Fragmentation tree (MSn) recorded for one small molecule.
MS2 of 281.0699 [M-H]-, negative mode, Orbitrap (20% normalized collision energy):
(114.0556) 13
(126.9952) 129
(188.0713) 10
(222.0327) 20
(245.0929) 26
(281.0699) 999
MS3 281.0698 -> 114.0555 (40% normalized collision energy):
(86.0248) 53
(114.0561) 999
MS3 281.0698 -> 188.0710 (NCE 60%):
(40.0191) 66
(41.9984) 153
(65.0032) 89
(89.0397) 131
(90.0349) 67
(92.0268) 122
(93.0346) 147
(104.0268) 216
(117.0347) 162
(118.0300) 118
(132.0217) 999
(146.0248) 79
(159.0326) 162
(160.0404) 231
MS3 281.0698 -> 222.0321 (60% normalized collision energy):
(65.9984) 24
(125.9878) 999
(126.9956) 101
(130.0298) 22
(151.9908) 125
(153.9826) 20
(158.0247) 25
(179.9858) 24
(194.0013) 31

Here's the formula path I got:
C13H14ClN2O3- -(C2H4ClNO)-> C11H10NO2-
C13H14ClN2O3- -(C2H5NO)-> C11H9ClNO2-
Anyone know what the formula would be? C13H15ClN2O3
Structure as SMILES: CNC(=O)C1CCCN1C(=O)c1ccc(O)c(Cl)c1
Exam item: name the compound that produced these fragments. 1-(3-chloro-4-hydroxybenzoyl)-N-methylpyrrolidine-2-carboxamide
